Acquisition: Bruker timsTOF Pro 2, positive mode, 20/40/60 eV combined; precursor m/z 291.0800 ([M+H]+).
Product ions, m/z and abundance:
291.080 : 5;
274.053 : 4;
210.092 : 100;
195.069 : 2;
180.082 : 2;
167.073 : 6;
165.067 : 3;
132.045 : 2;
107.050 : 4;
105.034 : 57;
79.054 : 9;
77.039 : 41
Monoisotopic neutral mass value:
290.0725
Write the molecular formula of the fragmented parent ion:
C14H15N2O3S+
Fragment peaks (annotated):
210.092 C14H12NO+, 105.034 C7H5O+, 77.039 C6H5+
What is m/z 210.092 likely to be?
C14H12NO+
From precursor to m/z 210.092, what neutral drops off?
H3NO2S
Any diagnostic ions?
105.034 = benzoyl; 77.039 = phenyl
Formula:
C14H14N2O3S
Degree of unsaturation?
9
Structural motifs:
amide, sulfonamide, benzene ring
Compound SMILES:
Cc1ccc(NC(=O)c2ccccc2)cc1S(N)(=O)=O
